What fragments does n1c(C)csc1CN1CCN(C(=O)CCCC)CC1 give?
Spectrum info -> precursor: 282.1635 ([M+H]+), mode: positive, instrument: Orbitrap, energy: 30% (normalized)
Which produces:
99.091  45 "C5H11N2+", 112.021  18 "C5H6NS+", 128.107  6 "C7H14NO+", 183.149  100 "C10H19N2O+", 198.106  50 "C9H16N3S+"
282.164  7 "C14H24N3OS+"
